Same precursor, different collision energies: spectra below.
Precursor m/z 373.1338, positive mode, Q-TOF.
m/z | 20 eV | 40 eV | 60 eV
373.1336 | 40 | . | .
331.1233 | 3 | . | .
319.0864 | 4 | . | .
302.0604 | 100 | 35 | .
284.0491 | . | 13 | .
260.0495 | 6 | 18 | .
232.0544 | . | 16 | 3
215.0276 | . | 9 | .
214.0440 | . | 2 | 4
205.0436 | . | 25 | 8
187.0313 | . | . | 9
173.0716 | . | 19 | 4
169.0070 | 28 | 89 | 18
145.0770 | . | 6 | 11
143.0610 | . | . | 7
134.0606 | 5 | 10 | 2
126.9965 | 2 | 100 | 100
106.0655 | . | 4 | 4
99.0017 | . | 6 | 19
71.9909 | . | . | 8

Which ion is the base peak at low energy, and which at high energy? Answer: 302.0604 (C14H12N3O3S+) and 126.9965 (C4H3N2OS+), respectively.
Selected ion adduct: [M+H]+. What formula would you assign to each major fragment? 302.0604 C14H12N3O3S+, 284.0491 C14H10N3O2S+, 260.0495 C12H10N3O2S+, 232.0544 C11H10N3OS+, 173.0716 C10H9N2O+, 169.0070 C6H5N2O2S+, 145.0770 C9H9N2+, 134.0606 C8H8NO+. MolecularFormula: C18H20N4O3S. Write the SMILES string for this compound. CC(=O)Nc1nc(C(=O)Nc2cc(C(=O)NCC3CC3)ccc2C)cs1.
